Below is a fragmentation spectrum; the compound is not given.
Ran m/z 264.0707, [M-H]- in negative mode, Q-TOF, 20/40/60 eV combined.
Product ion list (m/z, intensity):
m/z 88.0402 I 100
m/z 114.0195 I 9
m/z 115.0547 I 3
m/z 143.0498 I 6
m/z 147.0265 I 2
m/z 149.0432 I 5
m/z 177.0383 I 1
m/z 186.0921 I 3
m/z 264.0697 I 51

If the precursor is [M-H]-, then M = 264.0707 + 1.0073 = 265.0780 Da.
Exam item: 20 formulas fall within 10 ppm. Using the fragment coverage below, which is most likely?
C10H16FNO4S -1.6 ppm, 92%
C13H15NO3S +2.7 ppm, 100%
C7H16N5O2PS +6.6 ppm, 93%
Of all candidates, C13H15NO3S explains the product ions best (+2.7 ppm, RDBE 7).
Interpreting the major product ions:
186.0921 C12H12NO-, loss of CH2O2S
149.0432 C9H9S-, loss of C4H5NO3
143.0498 C10H7O-, loss of C3H7NO2S
114.0195 C4H4NO3-, loss of C9H10S
88.0402 C3H6NO2-, loss of C10H8OS
Fragmentation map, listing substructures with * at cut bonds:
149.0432 *C1SCCc2ccccc21
114.0195 *C(=O)NC(C)C(=O)O
88.0402 *NC(C)C(=O)O
We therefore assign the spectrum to CC(NC(=O)C1SCCc2ccccc21)C(=O)O, a compound of formula C13H15NO3S.
